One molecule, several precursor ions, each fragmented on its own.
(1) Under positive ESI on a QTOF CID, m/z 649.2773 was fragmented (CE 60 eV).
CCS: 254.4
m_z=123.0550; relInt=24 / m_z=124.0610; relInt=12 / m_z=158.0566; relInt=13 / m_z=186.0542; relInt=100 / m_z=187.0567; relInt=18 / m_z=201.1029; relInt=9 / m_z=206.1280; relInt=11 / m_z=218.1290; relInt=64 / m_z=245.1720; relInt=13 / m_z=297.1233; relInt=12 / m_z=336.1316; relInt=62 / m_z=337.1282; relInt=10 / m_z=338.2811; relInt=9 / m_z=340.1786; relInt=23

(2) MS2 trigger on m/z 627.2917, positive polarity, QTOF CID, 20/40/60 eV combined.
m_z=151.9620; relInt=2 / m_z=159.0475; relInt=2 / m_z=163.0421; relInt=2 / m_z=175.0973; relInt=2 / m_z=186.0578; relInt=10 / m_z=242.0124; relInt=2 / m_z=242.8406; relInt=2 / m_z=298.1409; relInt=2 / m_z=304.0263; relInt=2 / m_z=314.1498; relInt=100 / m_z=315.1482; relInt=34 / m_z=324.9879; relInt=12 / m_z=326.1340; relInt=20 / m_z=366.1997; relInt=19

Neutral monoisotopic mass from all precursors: 313.1440 from 649.2773 as [2M+Na]+; 313.1422 from 627.2917 as [2M+H]+.
Give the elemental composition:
C17H19N3O3
Q: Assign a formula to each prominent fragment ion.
from the [2M+Na]+ precursor, 336.1316 C17H19N3NaO3+, 297.1233 C17H17N2O3+, 201.1029 C12H13N2O+, 186.0542 C11H8NO2+, 123.0550 C6H7N2O+
Structure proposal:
c1cccc(-c2oc(C)nc2C(=O)N2CC(C)C(C(N)=O)C2)c1
Known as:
(3S,4S)-4-methyl-1-(2-methyl-5-phenyl-1,3-oxazole-4-carbonyl)pyrrolidine-3-carboxamide
